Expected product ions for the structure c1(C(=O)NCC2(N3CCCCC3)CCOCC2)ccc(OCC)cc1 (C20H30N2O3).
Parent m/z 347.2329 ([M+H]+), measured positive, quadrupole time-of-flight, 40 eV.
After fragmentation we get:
  86.0966	156
  97.0652	59
  121.0287	302
  149.0601	999
  262.1435	30
